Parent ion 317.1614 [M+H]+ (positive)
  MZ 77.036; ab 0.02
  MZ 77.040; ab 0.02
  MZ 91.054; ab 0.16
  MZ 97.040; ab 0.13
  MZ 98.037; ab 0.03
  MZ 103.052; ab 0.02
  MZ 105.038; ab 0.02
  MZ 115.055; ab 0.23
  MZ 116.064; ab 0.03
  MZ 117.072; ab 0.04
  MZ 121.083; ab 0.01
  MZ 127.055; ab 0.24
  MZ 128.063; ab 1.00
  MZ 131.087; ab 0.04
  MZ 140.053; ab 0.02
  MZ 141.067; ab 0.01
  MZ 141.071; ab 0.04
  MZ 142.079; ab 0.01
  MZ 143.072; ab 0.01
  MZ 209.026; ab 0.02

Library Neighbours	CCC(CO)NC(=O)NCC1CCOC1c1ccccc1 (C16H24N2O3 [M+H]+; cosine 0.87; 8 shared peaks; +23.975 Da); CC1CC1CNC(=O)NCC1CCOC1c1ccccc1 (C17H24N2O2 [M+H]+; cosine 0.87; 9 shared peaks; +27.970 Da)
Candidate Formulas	C15H28Cl2F2 (+1.6 ppm), C16H20N4O3 (+1.8 ppm), C16H20F4N2 (-6.8 ppm), C9H25FN6OS2 (+8.2 ppm); 36 CHNOPSFCl formulas within 10 ppm
Formula	C16H20N4O3
Smiles	C(NC(=O)NCc1noc(C)n1)C1CCOC1c1ccccc1
Instrument	Bruker timsTOF Pro 2
Collision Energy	60 eV
Ccs	176.6
